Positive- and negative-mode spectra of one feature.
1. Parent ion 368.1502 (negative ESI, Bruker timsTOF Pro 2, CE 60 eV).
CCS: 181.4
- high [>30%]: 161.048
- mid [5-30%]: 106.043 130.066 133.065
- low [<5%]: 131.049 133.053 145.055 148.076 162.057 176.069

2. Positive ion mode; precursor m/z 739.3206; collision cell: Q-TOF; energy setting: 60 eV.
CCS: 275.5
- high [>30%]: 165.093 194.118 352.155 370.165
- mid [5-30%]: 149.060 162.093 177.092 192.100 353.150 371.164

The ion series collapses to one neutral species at 369.1575 from 368.1502 as [M-H]-; 369.1567 from 739.3206 as [2M+H]+.
Molecular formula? C21H23NO5. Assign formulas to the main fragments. from the [M-H]- precursor, 161.048 C9H7NO2-, 133.065 C9H9O-, 131.049 C9H7O-, 130.066 C9H8N-, 106.043 C7H6O-. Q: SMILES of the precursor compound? COc1cc2c(cc1OC)CN(C(=O)CCc1ccc(C(=O)O)cc1)CC2.
